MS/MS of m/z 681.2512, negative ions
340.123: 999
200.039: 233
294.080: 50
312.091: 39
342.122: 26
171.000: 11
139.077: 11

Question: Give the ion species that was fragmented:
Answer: [2M-H]-
Question: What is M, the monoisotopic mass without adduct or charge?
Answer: 341.1297
Question: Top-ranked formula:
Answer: C16H23NO5S
Question: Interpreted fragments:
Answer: 340.123 C16H22NO5S-; 312.091 C14H18NO5S-; 294.080 C14H16NO4S-; 200.039 C8H10NO3S-
Question: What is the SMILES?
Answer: CCOc1cccc(S(=O)(=O)NCC2CCC(C(=O)O)CC2)c1
Question: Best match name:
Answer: (1r,4r)-4-[(3-ethoxybenzenesulfonamido)methyl]cyclohexane-1-carboxylic acid
Question: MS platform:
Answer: Bruker timsTOF Pro 2
Question: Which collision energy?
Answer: 20/40/60 eV combined
Question: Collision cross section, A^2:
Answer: 258.6
